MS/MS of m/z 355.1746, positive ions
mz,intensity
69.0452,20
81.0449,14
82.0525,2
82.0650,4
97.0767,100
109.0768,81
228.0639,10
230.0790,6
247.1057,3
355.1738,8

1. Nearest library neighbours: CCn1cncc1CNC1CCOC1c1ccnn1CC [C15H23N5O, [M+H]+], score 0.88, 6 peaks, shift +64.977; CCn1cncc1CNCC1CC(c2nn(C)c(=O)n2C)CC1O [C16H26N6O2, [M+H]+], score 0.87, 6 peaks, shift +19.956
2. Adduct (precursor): [M+H]+
3. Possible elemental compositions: C17H21F3N4O (+1.6 ppm), C16H25F3O5 (+5.4 ppm), C11H24ClFN8O2 (-6.1 ppm), C14H22N6O5 (+6.1 ppm); 55 CHNOPSFCl formulas within 10 ppm
4. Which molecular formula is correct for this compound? C17H21F3N4O
5. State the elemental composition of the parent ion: C17H22F3N4O+
6. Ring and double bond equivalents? 8
7. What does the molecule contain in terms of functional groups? secondary amine; aniline nitrogen; benzene ring; pyrrolidine; imidazole; trifluoromethyl
8. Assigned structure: CCn1cncc1CNC1CCN(c2cccc(OC(F)(F)F)c2)C1
9. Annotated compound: N-[(1-ethyl-1H-imidazol-5-yl)methyl]-1-[3-(trifluoromethoxy)phenyl]pyrrolidin-3-amine
10. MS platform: Bruker timsTOF Pro 2
11. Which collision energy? 40 eV
12. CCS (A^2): 171.0
